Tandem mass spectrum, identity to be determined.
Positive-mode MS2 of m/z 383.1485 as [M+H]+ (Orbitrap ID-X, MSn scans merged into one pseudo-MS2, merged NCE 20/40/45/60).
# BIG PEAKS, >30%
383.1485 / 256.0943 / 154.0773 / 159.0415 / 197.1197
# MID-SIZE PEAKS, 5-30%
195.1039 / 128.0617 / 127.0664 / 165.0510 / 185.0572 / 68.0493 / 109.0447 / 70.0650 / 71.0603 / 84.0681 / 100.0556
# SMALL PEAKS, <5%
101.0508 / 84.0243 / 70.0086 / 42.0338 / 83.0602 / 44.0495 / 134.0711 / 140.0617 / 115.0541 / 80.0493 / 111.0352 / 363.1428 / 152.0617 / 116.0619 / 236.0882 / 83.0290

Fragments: 256.0943 C13H13F3NO+, 159.0415 C8H6F3+, 154.0773 C7H9FN3+
Formula: C18H18F4N4O
Rdbe: 10
Groups: amide, benzene ring, piperazine, pyrimidine, trifluoromethyl, aryl fluoride
Smiles: Cc1ncnc(N2CCN(C(=O)Cc3cccc(C(F)(F)F)c3)CC2)c1F
